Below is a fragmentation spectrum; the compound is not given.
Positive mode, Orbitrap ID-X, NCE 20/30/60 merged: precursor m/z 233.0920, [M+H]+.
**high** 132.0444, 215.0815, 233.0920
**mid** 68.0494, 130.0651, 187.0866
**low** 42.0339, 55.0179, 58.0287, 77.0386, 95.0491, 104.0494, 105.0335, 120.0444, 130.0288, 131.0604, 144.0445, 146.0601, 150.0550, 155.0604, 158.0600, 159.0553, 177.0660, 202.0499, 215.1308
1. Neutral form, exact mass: 232.0848
2. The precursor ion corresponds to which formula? C12H13N2O3+
3. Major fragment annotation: 215.0815 C12H11N2O2+; 187.0866 C11H11N2O+; 158.0600 C10H8NO+
4. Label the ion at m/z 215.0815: C12H11N2O2+
5. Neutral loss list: H2O (water) to 215.0815; CH2O2 (formic acid (or H2O + CO)) to 187.0866
6. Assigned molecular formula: C12H12N2O3
7. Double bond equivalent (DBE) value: 8
8. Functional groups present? carboxylic acid, benzene ring, pyrimidine
9. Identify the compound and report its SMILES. Cn1c(CCC(=O)O)nc2ccccc2c1=O
10. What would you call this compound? 3-(3-methyl-4-oxo-3,4-dihydroquinazolin-2-yl)propanoic acid
